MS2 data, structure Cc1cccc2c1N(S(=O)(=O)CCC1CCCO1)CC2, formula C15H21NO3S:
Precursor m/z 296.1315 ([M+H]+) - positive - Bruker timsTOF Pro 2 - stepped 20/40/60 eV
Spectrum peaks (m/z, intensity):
Intense (> 30 %): 133.0887 132.0811 | Moderate (5–30 %): 180.0482 148.0756 146.0969 232.1698 81.0702 117.0574 118.0650 163.0429 | Faint (≤ 5 %): 79.0542 296.1328 105.0700 77.0389
CCS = 167.9
